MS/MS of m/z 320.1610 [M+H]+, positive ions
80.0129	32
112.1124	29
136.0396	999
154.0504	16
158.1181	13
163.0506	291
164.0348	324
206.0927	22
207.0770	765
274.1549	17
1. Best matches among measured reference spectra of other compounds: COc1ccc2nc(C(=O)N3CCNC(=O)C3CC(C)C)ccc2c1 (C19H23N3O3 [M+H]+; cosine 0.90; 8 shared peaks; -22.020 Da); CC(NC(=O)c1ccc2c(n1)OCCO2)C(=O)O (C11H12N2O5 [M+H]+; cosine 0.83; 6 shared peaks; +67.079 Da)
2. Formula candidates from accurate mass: C8H23ClFN7O3 (+0.7 ppm), C16H21N3O4 (+1.6 ppm), C11H21F4N3O3 (+5.7 ppm), C17H22FN3S (+5.9 ppm); 30 CHNOPSFCl formulas within 10 ppm
3. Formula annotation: C16H21N3O4
4. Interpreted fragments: 207.0770 C10H11N2O3+; 164.0348 C8H6NO3+; 136.0396 C7H6NO2+
5. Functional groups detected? amide; lactam; pyridine; piperazine
6. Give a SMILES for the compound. CC(C)CC1C(=O)NCCN1C(=O)c1ccc2c(n1)OCCO2
7. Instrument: Bruker timsTOF Pro 2
8. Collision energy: 40 eV
9. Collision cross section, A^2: 175.6
